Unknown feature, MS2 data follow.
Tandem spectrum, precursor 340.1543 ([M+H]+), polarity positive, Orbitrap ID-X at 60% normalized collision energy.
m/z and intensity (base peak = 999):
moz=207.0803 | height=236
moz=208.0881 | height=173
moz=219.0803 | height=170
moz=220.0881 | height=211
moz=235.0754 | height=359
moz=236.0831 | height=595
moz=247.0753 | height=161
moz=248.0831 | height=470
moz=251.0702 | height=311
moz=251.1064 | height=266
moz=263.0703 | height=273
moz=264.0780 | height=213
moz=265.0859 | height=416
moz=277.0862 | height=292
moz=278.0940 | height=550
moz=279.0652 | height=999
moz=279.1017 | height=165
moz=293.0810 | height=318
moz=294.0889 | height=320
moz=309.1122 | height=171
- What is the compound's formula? C20H21NO4
- Top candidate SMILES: COc1ccc2c(c1OC)CC1c3c(cc4c(c3-2)OCO4)CCN1C
- Name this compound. Crebanine
